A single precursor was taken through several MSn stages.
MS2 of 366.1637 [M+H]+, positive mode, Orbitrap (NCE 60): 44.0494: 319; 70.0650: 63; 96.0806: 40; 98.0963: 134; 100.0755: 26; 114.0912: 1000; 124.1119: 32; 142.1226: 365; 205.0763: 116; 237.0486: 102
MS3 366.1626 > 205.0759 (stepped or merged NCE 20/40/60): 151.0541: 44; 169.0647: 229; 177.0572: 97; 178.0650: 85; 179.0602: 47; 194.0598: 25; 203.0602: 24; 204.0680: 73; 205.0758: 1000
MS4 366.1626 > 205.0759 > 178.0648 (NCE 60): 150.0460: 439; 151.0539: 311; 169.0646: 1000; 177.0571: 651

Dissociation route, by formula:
C21H24N3OS+ -(C7H15NOS)-> C14H9N2+ -(CHN)-> C13H8N+
Which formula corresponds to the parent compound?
C21H23N3OS
Give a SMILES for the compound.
N#Cc1ccc2c(c1)N(CCCN1CCC(O)CC1)c1ccccc1S2
Known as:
periciazine
